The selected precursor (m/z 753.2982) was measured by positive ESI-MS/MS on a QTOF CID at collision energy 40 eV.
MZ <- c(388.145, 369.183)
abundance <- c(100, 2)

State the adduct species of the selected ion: [2M+Na]+
Molecular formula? C21H20FN3O2
Write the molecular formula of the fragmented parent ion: C42H40F2N6NaO4+
